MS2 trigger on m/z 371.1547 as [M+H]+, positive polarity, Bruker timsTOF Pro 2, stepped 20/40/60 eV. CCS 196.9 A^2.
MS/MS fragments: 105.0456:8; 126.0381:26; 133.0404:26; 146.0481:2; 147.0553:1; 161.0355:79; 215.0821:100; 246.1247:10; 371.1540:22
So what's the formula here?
C19H22N4O2S
Structure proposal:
Cc1csc(CCN(C)C(=O)c2ccc3c(c2)[nH]c(=O)n3CC2CC2)n1
